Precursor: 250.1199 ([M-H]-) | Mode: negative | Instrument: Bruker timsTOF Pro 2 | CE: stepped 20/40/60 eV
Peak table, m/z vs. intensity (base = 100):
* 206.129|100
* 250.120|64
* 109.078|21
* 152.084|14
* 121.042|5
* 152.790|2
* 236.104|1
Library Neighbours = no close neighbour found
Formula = C12H17N3O3
Fragments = 206.129 C11H16N3O-; 152.084 C7H10N3O-; 121.042 C6H5N2O-; 109.078 C6H9N2-
Smiles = O=C(O)C1CCN(C(=O)c2c(C)nn(C)c2C)C1
